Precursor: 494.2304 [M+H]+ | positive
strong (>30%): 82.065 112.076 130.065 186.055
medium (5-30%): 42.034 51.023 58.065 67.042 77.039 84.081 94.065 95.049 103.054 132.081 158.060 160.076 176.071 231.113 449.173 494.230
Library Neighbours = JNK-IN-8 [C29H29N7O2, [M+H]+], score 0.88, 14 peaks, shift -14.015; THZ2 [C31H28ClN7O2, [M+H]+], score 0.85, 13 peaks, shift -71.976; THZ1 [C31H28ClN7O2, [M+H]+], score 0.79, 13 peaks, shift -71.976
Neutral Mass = 493.2226
Candidate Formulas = C28H27N7O2 (+1.0 ppm), C27H40ClNOS2 (-1.7 ppm), C21H39ClF3NO4S (-1.9 ppm), C26H32N5O3P (-2.3 ppm), C16H36FN5O9S (+2.7 ppm); 109 CHNOPSFCl formulas within 5 ppm
Formula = C28H27N7O2
Precursor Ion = C28H28N7O2+
Smiles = CN(C)CC=CC(=O)Nc1cccc(C(=O)Nc2ccc(Nc3nccc(-c4cccnc4)n3)cc2)c1
Name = JNK-IN-7
Instrument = Orbitrap ID-X, MSn scans merged into one pseudo-MS2
Collision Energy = merged NCE 20/30/40/60
